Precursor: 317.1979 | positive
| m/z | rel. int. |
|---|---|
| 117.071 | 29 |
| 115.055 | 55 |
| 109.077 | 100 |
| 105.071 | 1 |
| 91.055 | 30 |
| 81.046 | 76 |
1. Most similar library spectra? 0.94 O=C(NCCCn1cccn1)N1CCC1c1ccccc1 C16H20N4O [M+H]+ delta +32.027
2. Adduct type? [M+H]+
3. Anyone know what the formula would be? C17H24N4O2
4. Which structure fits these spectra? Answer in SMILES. CCn1ccc(CNC(=O)NC(C)(COC)c2ccccc2)n1
5. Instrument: Bruker timsTOF Pro 2
6. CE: 60 eV
7. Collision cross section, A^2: 174.5
